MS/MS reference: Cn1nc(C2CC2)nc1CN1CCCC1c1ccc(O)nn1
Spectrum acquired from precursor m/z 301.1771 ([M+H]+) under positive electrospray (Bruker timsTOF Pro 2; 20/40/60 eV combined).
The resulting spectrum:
82.065,7
94.065,4
97.040,8
104.050,2
121.076,3
123.055,3
134.048,17
136.087,9
137.070,4
138.103,2
147.056,31
149.071,70
150.069,19
161.071,12
164.082,3
165.114,7
178.098,100
205.145,5
284.151,2
301.177,41
CCS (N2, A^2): 169.6
